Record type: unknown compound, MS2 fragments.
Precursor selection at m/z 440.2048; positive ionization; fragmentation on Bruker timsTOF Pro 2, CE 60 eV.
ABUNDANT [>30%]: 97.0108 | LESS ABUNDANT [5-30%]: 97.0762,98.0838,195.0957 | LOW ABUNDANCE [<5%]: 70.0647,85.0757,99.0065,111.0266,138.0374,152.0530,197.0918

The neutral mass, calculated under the [M+H]+ assumption, is 440.2048 - 1.0073 = 439.1975 Da.
132 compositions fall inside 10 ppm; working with C21H33N3O3S2 (+2.7 ppm; RDBE 7).
Assign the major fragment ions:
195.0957 C10H15N2S+, loss of C11H19NO3S
152.0530 C8H10NS+, loss of C13H24N2O3S
111.0266 C6H7S+, loss of C15H27N3O3S
98.0838 C5H10N2+, loss of C16H24NO3S2
97.0762 C5H9N2+, loss of C16H25NO3S2
97.0108 C5H5S+, loss of C16H29N3O3S
85.0757 C4H9N2+, loss of C17H25NO3S2
70.0647 C4H8N+, loss of C17H26N2O3S2
Candidate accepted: O=C(CN1CCN(Cc2ccsc2)CC1)N(C1CCCCC1)C1CCS(=O)(=O)C1, C21H33N3O3S2.
